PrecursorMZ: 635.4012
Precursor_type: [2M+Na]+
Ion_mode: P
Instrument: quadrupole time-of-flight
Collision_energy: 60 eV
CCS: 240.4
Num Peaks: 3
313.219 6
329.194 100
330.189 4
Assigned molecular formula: C16H26N4O2.
